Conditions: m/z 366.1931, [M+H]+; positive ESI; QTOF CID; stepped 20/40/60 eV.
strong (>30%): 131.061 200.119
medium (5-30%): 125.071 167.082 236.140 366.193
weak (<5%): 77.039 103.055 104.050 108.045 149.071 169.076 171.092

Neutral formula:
C20H23N5O2
Q: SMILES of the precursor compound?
CC(=O)NCc1cc(OC2CCN(Cc3cccc4cn[nH]c34)C2)ccn1
